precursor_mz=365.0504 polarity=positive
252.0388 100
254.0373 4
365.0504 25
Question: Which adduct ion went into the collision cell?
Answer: [M+H]+
Question: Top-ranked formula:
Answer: C16H17BrN2O3
Question: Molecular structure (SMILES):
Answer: O=C(O)c1coc(CN2CCC(c3ccccc3Br)CC2)n1
Question: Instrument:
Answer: Bruker timsTOF Pro 2
Question: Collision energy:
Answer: 20 eV
Question: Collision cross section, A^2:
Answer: 180.1
